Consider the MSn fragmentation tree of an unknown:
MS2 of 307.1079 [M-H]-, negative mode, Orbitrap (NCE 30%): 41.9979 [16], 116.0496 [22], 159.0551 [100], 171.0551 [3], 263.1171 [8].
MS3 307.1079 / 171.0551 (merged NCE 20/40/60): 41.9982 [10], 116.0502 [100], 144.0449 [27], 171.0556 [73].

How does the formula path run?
C18H15N2O3-, minus C8H8O2 gives C10H7N2O-
Q: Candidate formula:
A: C18H16N2O3
Q: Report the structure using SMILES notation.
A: O=C(NC(Cc1ccccc1)C(=O)O)c1cc2ccccc2[nH]1
Q: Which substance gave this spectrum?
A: 1H-indole-2-carboxylic acid L-phenylalanine
